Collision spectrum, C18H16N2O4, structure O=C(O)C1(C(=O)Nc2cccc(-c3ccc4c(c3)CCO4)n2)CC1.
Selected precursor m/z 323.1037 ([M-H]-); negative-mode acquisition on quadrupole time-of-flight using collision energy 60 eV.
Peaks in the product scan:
91.030	345
119.051	216
144.045	664
170.061	71
184.075	26
209.071	26
210.079	104
211.088	999
